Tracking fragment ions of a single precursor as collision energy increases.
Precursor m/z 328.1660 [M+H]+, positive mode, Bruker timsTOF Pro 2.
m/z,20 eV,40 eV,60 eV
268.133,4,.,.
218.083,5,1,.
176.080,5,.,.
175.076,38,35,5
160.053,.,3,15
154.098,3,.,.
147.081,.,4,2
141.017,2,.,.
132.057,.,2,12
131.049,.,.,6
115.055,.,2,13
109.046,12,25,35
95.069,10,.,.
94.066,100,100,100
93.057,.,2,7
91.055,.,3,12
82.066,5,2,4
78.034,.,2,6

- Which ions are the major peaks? 175.076 C11H11O2+, 132.057 C7H6N3+, 115.055 C9H7+, 94.066 C6H8N+, 91.055 C7H7+
- So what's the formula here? C18H21N3O3
- Which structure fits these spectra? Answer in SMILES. COc1cccc2cc(C(C)NC(=O)NCc3cccn3C)oc12
- Proper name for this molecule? 3-[1-(7-methoxy-1-benzofuran-2-yl)ethyl]-1-[(1-methyl-1H-pyrrol-2-yl)methyl]urea
